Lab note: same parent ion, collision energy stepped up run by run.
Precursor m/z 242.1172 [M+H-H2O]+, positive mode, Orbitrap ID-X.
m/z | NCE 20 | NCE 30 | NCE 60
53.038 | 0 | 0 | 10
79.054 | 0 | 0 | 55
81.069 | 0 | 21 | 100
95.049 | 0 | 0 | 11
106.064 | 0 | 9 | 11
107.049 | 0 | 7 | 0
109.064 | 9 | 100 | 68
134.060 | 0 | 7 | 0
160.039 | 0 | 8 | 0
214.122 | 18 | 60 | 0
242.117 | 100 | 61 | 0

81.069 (C6H9+) becomes the base peak at high energy, while 242.117 (C15H16NO2+) holds that role at low energy.
fragments	214.122 C14H16NO+, 109.064 C7H9O+, 106.064 C7H8N+, 95.049 C6H7O+, 81.069 C6H9+, 79.054 C6H7+
formula	C15H17NO3
smiles	Cc1ccc(NC(=O)C2C3CCCC32)cc1C(=O)O
